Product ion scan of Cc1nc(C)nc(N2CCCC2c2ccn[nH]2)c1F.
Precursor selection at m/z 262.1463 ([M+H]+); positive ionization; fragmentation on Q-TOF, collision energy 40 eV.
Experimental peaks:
77.039: 70
80.050: 77 [C5H6N+]
81.045: 269 [C4H5N2+]
81.057: 50
93.045: 22 [C5H5N2+]
93.058: 29
94.066: 357 [C6H8N+]
101.052: 56
104.050: 51 [C7H6N+]
106.053: 43
113.052: 23 [C5H6FN2+]
119.061: 102 [C7H7N2+]
121.077: 934 [C7H9N2+]
125.052: 100 [C6H6FN2+]
126.060: 303 [C6H7FN2+]
142.078: 999 [C6H9FN3+]
154.079: 357 [C7H9FN3+]
214.109: 22 [C11H12N5+]
242.141: 53 [C13H16N5+]
262.147: 89 [C13H17FN5+]
Ion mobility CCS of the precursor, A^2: 155.3
